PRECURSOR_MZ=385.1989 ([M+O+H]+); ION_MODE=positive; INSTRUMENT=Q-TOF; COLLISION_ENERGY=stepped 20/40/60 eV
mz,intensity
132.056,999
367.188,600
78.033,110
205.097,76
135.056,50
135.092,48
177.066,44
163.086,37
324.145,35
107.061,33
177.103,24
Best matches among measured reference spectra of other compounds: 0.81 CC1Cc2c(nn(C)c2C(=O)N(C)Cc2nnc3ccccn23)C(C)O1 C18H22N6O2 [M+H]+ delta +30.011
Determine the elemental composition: C19H24N6O2
Peak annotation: 367.188 C19H23N6O2+, 205.097 C11H13N2O2+, 177.066 C9H9N2O2+, 163.086 C9H11N2O+, 135.092 C8H11N2+, 135.056 C7H7N2O+, 132.056 C7H6N3+, 78.033 C5H4N+
What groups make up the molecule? amide, pyridine, pyrazole
Annotated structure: CCn1nc2c(c1C(=O)N(C)Cc1nnc3ccccn13)CC(C)OC2C
